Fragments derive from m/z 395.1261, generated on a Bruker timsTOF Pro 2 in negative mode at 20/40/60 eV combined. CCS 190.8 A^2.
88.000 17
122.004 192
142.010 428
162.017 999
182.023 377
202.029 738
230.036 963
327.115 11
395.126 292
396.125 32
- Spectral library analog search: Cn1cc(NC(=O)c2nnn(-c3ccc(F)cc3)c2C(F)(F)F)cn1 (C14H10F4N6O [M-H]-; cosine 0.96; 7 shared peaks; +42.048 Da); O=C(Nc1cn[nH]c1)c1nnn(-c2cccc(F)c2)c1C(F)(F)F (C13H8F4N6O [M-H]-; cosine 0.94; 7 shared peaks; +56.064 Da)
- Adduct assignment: [M-H]-
- Calc. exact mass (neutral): 396.1322
- Molecular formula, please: C17H16F4N6O
- Can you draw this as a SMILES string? CC(C)(C)n1cc(NC(=O)c2nnn(-c3ccc(F)cc3)c2C(F)(F)F)cn1
